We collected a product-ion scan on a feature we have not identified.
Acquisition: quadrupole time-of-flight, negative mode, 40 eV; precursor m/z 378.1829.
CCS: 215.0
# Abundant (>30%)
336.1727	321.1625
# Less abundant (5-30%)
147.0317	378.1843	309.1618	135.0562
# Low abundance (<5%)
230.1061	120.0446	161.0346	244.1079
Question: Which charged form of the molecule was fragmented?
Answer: [M-H]-
Question: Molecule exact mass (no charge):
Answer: 379.1896
Question: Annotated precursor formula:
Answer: C22H24N3O3-
Question: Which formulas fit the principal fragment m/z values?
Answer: 336.1727 C20H22N3O2-, 321.1625 C20H21N2O2-, 309.1618 C19H21N2O2-, 230.1061 C13H14N2O2-, 147.0317 C8H5NO2-, 135.0562 C7H7N2O-
Question: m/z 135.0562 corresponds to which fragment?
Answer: C7H7N2O-
Question: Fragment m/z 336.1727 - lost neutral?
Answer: C2H2O
Question: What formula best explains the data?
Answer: C22H25N3O3
Question: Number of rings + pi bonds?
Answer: 12
Question: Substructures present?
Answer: amide; lactam; tertiary amine; benzene ring; piperidine
Question: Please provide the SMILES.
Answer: CN1C(=O)COc2ccc(NC(=O)C3CCN(Cc4ccccc4)CC3)cc21
